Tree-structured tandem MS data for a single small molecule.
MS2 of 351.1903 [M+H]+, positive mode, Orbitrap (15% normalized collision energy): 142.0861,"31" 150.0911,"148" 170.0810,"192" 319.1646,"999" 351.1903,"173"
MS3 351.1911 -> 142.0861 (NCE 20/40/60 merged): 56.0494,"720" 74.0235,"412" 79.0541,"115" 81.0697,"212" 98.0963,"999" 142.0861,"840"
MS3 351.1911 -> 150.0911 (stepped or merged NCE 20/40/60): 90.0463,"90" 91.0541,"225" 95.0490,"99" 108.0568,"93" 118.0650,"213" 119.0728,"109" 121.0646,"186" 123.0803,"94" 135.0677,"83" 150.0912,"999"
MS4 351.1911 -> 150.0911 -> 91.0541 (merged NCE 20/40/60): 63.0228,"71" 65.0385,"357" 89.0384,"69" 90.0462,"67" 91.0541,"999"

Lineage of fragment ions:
C18H27N2O5+ -(C11H15NO3)-> C7H12NO2+
C18H27N2O5+ -(C9H15NO4)-> C9H12NO+ -(C2H5NO)-> C7H7+
Formula: C18H26N2O5
2D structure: COc1cccc(C(CNC(=O)N2CCC(C)(C(=O)O)CC2)OC)c1
